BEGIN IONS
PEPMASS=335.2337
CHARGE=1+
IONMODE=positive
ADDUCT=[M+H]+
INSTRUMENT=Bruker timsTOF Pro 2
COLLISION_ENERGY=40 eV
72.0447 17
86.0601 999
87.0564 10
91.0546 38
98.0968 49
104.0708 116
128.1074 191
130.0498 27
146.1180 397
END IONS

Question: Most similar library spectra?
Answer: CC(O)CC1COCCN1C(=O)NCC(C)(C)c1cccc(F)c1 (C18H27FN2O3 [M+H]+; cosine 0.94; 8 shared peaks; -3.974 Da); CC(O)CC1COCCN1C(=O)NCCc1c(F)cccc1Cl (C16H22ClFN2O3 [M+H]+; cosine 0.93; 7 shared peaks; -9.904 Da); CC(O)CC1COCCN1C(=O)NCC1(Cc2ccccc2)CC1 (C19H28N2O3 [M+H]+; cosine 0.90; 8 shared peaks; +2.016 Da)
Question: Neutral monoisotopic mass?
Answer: 334.2256
Question: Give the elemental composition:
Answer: C19H30N2O3
Question: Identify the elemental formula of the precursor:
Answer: C19H31N2O3+
Question: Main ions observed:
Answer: 146.1180 C7H16NO2+; 128.1074 C7H14NO+; 98.0968 C6H12N+; 91.0546 C7H7+; 86.0601 C4H8NO+
Question: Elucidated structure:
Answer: CC(O)CC1COCCN1C(=O)NCC(C)(C)Cc1ccccc1
